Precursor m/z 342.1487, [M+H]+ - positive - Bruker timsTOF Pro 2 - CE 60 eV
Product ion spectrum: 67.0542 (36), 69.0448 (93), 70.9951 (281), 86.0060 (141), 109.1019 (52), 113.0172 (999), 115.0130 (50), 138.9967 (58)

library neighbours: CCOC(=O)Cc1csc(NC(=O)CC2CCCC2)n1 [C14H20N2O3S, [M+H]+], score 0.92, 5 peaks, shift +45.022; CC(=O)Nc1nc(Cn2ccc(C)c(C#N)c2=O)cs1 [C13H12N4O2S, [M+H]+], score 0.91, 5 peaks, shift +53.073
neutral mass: 341.1409
candidate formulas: C15H20F5NO2 (0.0 ppm), C23H19NO2 (-0.5 ppm), C15H23N3O4S (+1.5 ppm), C18H20ClN5 (+2.1 ppm); 53 CHNOPSFCl formulas within 10 ppm
formula: C15H23N3O4S
fragments: 138.9967 C5H3N2OS+; 113.0172 C4H5N2S+; 109.1019 C8H13+; 86.0060 C3H4NS+; 69.0448 C3H5N2+
smiles: COCc1csc(NC(=O)NC(C)C2CC(C(=O)O)C2(C)C)n1
